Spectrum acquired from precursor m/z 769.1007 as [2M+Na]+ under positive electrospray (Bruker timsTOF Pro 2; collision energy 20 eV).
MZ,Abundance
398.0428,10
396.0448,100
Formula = C17H15N3O3S2
